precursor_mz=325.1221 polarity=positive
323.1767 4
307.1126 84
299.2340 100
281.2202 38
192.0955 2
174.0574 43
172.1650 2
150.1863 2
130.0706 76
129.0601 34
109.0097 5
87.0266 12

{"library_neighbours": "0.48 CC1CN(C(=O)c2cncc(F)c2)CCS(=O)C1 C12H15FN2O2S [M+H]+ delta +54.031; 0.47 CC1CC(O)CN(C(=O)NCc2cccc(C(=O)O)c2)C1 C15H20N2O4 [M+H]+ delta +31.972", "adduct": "[M+H]+", "candidate_formulas": "C15H20N2O4S (+1.4 ppm), C12H21FN2O5S (-2.2 ppm), C17H22Cl2N2 (-3.6 ppm); 59 CHNOPSFCl formulas within 10 ppm", "formula": "C15H20N2O4S", "precursor_ion": "C15H21N2O4S+", "fragments": "307.1126 C15H19N2O3S+, 174.0574 C7H12NO2S+, 129.0601 C6H11NS+", "smiles": "O=S1CCN(C(=O)NCc2cccc(C(=O)O)c2)CC(C)C1", "instrument": "Bruker timsTOF Pro 2", "collision_energy": "20/40/60 eV combined", "ccs": "235.6"}
